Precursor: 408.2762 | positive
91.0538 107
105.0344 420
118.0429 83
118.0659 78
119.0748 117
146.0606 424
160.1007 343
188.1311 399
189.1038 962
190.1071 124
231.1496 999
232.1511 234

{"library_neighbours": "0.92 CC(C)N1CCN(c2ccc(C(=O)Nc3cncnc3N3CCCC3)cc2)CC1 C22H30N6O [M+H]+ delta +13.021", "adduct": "[M+H]+", "neutral_mass": "407.2685", "formula": "C24H33N5O", "smiles": "CC(C)N1CCN(c2ccc(C(=O)N3CCN(Cc4ccncc4)CC3)cc2)CC1", "instrument": "Bruker timsTOF Pro 2", "collision_energy": "60 eV", "ccs": "223.8"}
